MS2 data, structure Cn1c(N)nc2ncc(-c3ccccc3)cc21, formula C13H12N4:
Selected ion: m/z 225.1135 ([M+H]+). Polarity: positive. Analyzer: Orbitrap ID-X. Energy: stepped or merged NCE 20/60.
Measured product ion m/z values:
MINOR, up to 5%: 167.0602 183.0788 | MODERATE, 5 to 30%: 140.0493 157.0757 168.0681 209.0822 [C12H9N4+] | MAJOR, over 30%: 210.0900 [C12H10N4+] 225.1135 [C13H13N4+]
